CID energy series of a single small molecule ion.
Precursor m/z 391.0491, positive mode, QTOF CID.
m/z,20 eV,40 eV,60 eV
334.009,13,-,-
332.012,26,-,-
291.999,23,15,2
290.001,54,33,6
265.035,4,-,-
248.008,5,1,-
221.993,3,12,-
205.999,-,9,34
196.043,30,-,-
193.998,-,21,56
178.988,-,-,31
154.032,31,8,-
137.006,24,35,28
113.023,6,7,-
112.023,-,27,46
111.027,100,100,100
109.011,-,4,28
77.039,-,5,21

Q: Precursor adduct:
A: [M+H]+
Q: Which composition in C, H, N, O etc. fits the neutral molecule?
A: C16H14ClF3N2O2S
Q: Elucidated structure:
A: CC(=O)NC(CC(=O)Nc1ccc(Cl)c(C(F)(F)F)c1)c1cccs1
